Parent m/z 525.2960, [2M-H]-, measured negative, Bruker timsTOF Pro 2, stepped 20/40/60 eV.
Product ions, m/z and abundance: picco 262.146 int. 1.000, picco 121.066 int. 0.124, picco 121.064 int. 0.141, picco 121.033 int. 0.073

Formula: C15H21NO3
Smiles: Cc1ccc(CC(=O)NC2CCC(O)CC2)cc1O
